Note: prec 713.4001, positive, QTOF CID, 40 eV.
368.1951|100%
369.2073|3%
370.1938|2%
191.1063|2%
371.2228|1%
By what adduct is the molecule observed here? [2M+Na]+
Neutral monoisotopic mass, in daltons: 345.2052
What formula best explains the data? C19H27N3O3
Identify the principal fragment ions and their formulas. 368.1951 C19H27N3NaO3+
Which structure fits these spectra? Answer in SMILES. CCC(O)CN1CCN(C(=O)Cn2ccc3cc(OC)ccc32)CC1
